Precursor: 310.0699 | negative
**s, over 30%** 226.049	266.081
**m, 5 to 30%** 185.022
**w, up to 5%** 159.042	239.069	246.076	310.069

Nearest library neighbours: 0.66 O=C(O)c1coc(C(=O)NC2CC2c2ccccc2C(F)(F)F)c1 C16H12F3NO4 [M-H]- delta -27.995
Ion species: [M-H]-
exact_mass_neutral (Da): 311.0769
Give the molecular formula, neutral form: C15H12F3NO3
Structure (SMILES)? O=C(O)C1(C(=O)NCC#Cc2ccc(C(F)(F)F)cc2)CC1
MS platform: Bruker timsTOF Pro 2
Collision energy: 20 eV
Collision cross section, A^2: 172.6
